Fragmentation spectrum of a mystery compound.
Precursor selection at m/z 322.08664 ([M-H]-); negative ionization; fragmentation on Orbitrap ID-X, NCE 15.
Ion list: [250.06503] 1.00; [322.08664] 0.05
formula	C14H17N3O4S
smiles	N#Cc1cncc(S(=O)(=O)N(CCC(=O)O)C2CCCC2)c1
